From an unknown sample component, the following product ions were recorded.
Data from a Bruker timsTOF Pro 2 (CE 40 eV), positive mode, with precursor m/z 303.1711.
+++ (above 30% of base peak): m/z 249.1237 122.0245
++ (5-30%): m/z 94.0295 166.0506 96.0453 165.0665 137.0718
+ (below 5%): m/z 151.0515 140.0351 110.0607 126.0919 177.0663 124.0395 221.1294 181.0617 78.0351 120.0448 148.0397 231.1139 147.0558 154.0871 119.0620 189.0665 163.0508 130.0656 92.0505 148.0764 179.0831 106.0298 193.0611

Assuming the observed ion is [M+H]+, M is 303.1711 - 1.0073 = 302.1638 Da.
Only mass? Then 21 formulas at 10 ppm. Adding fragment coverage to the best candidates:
C17H22N2O3 +2.6 ppm, 99%
C12H23ClN6O +5.4 ppm, 94%
C11H23N6O2P +6.0 ppm, 95%
Final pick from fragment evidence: C17H22N2O3, at +2.6 ppm, RDBE 8.
Assigned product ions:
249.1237 C13H17N2O3+, loss of C4H6
165.0665 C8H9N2O2+, loss of C9H14O
137.0718 C7H9N2O+, loss of C10H14O2
122.0245 C6H4NO2+, loss of C11H19NO
96.0453 C5H6NO+, loss of C12H17NO2
94.0295 C5H4NO+, loss of C12H19NO2
Substructure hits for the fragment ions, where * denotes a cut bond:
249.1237 *Oc1cc(C(=O)N2CCOC(C3CC3)C2)ccn1
122.0245 *Oc1cc(C(*)=O)ccn1
96.0453 *Oc1cc(*)ccn1
94.0295 *Oc1cc(*)ccn1
The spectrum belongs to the C17H22N2O3 compound O=C(c1ccnc(OC2CCC2)c1)N1CCOC(C2CC2)C1.
